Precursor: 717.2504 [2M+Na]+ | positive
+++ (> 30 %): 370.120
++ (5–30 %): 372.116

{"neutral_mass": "347.1304", "formula": "C17H21N3O3S", "instrument": "Bruker timsTOF Pro 2", "collision_energy": "40 eV", "ccs": "266.8"}
